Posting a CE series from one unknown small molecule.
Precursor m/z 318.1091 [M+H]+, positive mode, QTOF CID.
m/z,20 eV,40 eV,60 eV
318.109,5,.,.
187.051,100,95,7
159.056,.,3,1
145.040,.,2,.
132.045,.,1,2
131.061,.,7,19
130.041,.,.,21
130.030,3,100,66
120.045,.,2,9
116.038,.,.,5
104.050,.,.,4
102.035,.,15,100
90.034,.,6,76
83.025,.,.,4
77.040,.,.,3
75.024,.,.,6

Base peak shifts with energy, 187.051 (C10H7N2O2+) first, then 102.035 (C7H4N+) at the top of the ramp.
FORMULA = C15H15N3O5
SMILES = Cc1noc(-c2ccccc2C(=O)N2CCOC(C(=O)O)C2)n1
